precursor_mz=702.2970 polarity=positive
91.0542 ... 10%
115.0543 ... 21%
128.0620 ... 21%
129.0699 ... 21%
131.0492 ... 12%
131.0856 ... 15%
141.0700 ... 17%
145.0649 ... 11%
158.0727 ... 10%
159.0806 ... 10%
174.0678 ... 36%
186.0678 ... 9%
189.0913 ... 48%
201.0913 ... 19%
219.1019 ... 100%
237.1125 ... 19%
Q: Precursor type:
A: [M+NH4]+
Q: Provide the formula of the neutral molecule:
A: C32H44O16
Q: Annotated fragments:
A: 219.1019 C13H15O3+, 189.0913 C12H13O2+, 174.0678 C11H10O2+
Q: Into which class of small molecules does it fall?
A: Lignans, neolignans and related compounds / Lignan glycosides
Q: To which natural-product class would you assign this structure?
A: Shikimates and Phenylpropanoids; Lignans
Q: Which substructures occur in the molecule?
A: alcohol; methoxy; glycoside; benzene ring
Q: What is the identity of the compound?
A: Clemastanin B
Q: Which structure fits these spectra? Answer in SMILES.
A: c1(OC2OC(CO)C(O)C(O)C2O)ccc(C2OCC(Cc3ccc(OC4OC(CO)C(O)C(O)C4O)c(OC)c3)C2CO)cc1OC
Q: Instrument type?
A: Orbitrap ID-X, MSn scans merged into one pseudo-MS2
Q: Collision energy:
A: NCE 15/20/40/60 merged
